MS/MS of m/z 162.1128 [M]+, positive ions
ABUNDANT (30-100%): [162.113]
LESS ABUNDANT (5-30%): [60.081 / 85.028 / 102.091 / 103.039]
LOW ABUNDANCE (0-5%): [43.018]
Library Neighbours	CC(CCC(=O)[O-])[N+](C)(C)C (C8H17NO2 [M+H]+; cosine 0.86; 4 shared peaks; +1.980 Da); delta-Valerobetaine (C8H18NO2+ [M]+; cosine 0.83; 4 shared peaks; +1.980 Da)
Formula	C7H16NO3+
Fragments	103.039 C4H7O3+, 102.091 C5H12NO+, 85.028 C4H5O2+, 60.081 C3H10N+
Class	Quaternary ammonium salts
Name	L-carnitine
Smiles	C[N+](C)(C)CC(O)CC(=O)O
Reported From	Homo sapiens, Caenorhabditis elegans
Instrument	Orbitrap ID-X
Collision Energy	20% (normalized)
